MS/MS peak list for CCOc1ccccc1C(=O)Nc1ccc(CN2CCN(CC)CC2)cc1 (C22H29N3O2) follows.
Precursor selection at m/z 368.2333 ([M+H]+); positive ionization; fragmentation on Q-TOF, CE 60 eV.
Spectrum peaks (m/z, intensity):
[
77.039/5.8 (C6H5+)
91.055/5.8 (C7H7+)
93.034/14.4 (C6H5O+)
93.070/7.4 (C7H9+)
103.054/10.5 (C8H7+)
121.029/100.0 (C7H5O2+)
121.065/43.7 (C8H9O+)
131.050/19.1 (C9H7O+)
149.060/7.4 (C9H9O2+)
]
